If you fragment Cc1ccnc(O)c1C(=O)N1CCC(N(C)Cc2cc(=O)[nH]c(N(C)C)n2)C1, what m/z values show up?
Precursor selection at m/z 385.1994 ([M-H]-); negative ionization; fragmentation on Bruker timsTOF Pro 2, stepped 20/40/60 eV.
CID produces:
> 30 %: 151.0753 250.1677 [C12H20N5O-] 385.1999 [C19H25N6O3-] | 5–30 %: 136.0514 [C6H6N3O-] 181.1095 [C8H13N4O-] | ≤ 5 %: 152.0829 [C7H10N3O-]
CCS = 191.8
